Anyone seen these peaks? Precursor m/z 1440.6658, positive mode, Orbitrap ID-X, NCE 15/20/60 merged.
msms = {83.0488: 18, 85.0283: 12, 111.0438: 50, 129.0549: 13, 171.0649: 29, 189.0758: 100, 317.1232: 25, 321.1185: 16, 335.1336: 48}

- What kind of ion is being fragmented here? [M+NH4]+
- Top-ranked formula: C66H102O33
- Structure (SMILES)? CC(=O)OC1C(C)OC(OC(=O)C23CCC(C)(C)CC2C2=CCC4C5(C)CCC(OC6OC(C(=O)O)C(O)C(O)C6OC6OC(CO)C(O)C(O)C6O)C(C)(C=O)C5CCC4(C)C2(C)CC3O)C(OC2OC(C)C(OC3OCC(O)C(O)C3O)C(O)C2O)C1OC1OC(CO)C(O)C1O
